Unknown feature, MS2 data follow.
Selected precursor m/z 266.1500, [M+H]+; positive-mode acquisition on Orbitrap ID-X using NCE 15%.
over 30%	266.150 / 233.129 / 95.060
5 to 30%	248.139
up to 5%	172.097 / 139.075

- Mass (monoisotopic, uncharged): 265.1426
- What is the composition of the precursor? C13H20N3O3+
- Annotated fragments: 248.139 C13H18N3O2+; 233.129 C13H17N2O2+; 95.060 C5H7N2+
- Annotate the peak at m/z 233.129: C13H17N2O2+
- Neutral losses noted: H2O (water) to 248.139
- State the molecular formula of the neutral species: C13H19N3O3
- In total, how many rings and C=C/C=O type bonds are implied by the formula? 6
- Class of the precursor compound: Organoheterocyclic compounds / Pyridines and derivatives
- Predicted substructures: amide, pyridine
- Assigned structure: O=C(CCCCCCC(=O)Nc1cccnc1)NO
- Known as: pyroxamide
